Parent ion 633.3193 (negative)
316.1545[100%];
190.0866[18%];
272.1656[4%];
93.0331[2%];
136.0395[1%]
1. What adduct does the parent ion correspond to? [2M-H]-
2. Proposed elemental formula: C18H23NO4
3. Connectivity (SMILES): C1(C(=O)O)CCN(C(=O)c2ccccc2OC2CCCCC2)C1
4. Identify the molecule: 1-[2-(cyclohexyloxy)benzoyl]pyrrolidine-3-carboxylic acid
5. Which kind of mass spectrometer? Bruker timsTOF Pro 2
6. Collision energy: stepped 20/40/60 eV
7. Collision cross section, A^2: 248.8
